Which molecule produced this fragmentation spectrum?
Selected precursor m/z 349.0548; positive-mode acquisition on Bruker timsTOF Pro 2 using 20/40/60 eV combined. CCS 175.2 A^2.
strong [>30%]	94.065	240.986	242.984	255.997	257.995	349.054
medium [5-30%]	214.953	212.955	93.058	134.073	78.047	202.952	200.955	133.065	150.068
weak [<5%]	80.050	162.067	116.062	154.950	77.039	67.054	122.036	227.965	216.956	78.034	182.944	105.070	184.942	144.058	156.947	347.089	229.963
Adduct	[M+H]+
Formula	C16H17BrN2O2
Smiles	Brc1cc(CNCc2cccnc2)cc2c1OCCCO2
